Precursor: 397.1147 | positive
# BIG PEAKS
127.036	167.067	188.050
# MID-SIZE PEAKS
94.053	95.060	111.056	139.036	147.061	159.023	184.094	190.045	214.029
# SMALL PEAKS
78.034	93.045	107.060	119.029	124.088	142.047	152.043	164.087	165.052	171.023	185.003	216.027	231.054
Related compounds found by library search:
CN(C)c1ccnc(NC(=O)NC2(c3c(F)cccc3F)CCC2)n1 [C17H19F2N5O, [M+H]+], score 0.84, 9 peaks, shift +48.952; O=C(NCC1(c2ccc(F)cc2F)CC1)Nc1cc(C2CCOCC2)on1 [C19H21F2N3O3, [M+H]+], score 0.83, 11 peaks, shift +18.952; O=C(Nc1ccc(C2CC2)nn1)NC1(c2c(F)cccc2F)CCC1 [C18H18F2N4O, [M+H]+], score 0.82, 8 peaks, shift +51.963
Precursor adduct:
[M+H]+
Possible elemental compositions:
C12H16N10O4S (-0.6 ppm), C17H18F2N4O3S (+1.7 ppm), C10H21ClF3N6O3P (+5.3 ppm), C16H17F5N2O4 (-8.6 ppm), C14H20ClF3N6S (-9.2 ppm); 189 CHNOPSFCl formulas within 10 ppm
Neutral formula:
C17H18F2N4O3S
Peak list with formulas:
184.094 C10H12F2N+; 167.067 C10H9F2+; 147.061 C10H8F+; 139.036 C8H5F2+; 127.036 C7H5F2+; 111.056 C5H7N2O+; 95.060 C5H7N2+; 94.053 C5H6N2+
Sum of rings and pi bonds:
10
Substructure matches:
sulfonamide; urea; benzene ring; pyridine; aryl fluoride
Output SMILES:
CNS(=O)(=O)c1ccc(NC(=O)NCC2(c3ccc(F)cc3F)CC2)nc1
What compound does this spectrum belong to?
3-{[1-(2,4-difluorophenyl)cyclopropyl]methyl}-1-[5-(methylsulfamoyl)pyridin-2-yl]urea
MS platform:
Bruker timsTOF Pro 2
Energy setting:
40 eV
CCS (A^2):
193.0
